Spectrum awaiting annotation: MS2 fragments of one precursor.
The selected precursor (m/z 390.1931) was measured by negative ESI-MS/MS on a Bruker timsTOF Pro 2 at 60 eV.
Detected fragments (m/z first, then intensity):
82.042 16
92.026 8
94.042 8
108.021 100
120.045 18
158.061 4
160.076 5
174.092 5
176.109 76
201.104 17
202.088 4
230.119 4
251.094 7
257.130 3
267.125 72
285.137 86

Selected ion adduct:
[M-H]-
Monoisotopic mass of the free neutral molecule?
391.2008
Parent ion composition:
C22H24N5O2-
Major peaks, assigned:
285.137 C15H17N4O2-; 176.109 C11H14NO-; 108.021 C4H2N3O-
Identify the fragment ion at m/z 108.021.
C4H2N3O-
Loss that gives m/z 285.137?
C7H7N
Based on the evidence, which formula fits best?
C22H25N5O2
Calculate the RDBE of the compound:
13
Functional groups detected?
amide; pyridine; pyrazole
Deduced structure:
CC1(C)CCc2[nH]c(=O)c(C(=O)Nc3ccn(CCc4ccncc4)n3)cc2C1
